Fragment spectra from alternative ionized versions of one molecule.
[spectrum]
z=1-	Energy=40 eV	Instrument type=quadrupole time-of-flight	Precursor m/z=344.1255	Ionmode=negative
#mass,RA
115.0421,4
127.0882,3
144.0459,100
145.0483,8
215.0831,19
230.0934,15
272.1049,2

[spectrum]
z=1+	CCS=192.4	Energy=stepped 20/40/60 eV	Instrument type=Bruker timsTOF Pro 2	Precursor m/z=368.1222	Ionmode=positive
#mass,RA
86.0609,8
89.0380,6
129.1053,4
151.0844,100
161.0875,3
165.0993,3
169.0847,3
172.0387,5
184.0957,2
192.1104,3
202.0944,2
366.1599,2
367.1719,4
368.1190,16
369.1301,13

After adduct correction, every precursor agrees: 345.1328 from 344.1255 as [M-H]-, 345.1330 from 368.1222 as [M+Na]+.
{"formula": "C17H19N3O5", "fragments": "from the [M-H]- precursor, 230.0934 C12H12N3O2-, 215.0831 C12H11N2O2-, 144.0459 C9H6NO-", "smiles": "CC(=O)NCCN(C(=O)c1ccc(-c2cnco2)cc1)C(C)C(=O)O", "name": "2-[N-(2-acetamidoethyl)-1-[4-(1,3-oxazol-5-yl)phenyl]formamido]propanoic acid"}
